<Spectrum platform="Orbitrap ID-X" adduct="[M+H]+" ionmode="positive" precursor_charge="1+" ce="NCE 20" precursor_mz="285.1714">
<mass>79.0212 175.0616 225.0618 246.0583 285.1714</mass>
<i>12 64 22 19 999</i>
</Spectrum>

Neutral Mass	284.1637
Formula	C16H20N4O
Fragments	175.0616 C8H7N4O+
Smiles	N#Cc1ncc2cc(CO)n(CCC3CCCCC3)c2n1
Name	7-(2-cyclohexylethyl)-6-(hydroxymethyl)-7H-pyrrolo[2,3-d]pyrimidine-2-carbonitrile
